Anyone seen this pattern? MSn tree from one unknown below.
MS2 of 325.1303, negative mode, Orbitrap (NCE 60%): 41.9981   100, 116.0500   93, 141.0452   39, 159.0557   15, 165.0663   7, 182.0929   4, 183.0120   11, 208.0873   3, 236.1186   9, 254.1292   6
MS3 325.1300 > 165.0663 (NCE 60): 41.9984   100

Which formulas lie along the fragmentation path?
C17H17N4O3- -(C9H8N2O)-> C8H9N2O2-
adduct: [M-H]-
formula: C17H18N4O3
smiles: O=C1NC(=O)C2(CCCCC2NC(=O)c2cc3ccccc3[nH]2)N1
